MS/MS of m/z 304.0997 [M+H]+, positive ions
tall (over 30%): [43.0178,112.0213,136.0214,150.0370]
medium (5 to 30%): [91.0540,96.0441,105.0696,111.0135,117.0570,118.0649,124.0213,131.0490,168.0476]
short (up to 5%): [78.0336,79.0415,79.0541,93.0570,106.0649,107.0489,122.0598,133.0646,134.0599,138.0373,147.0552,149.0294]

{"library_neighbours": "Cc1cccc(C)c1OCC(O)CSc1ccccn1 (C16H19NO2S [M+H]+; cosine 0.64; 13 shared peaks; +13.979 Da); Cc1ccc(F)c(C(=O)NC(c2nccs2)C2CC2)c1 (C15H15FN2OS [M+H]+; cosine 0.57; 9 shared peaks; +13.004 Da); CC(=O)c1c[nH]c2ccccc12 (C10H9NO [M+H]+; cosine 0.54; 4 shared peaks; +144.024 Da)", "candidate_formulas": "C11H24Cl2NO2P (+0.8 ppm), C16H17NO3S (-1.6 ppm), C7H19FN5O3PS (-2.0 ppm), C11H17F4NO2S (+2.7 ppm), C16H15ClFN3 (-4.7 ppm); 24 CHNOPSFCl formulas within 5 ppm", "formula": "C16H17NO3S", "smiles": "CC(=O)c1ccc(OCC(O)CSc2ccccn2)cc1", "instrument": "Orbitrap ID-X", "collision_energy": "NCE 60%"}
